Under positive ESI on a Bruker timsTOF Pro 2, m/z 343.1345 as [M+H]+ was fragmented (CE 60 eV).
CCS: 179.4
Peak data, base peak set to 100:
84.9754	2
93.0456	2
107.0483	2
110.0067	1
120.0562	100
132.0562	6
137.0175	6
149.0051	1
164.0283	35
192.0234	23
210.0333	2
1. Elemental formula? C16H18N6OS
2. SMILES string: Cn1cc(-c2nc(C(=O)N3CCC(c4ncc[nH]4)CC3)cs2)cn1
